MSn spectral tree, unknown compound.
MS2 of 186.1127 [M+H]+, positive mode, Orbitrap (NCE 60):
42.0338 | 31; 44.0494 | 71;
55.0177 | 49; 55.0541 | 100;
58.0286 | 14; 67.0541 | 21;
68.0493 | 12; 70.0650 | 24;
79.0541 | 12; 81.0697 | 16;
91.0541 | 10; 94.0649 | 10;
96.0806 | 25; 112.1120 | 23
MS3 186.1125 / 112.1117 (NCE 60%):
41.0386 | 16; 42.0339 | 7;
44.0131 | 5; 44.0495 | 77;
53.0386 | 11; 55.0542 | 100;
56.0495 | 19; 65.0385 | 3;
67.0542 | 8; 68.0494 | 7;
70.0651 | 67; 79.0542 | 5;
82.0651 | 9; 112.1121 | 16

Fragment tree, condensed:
C9H16NO3+, minus C2H2O3 gives C7H14N+
Formula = C9H15NO3
Name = 2-(2-oxoazocan-1-yl)acetic acid
Smiles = O=C(O)CN1CCCCCCC1=O
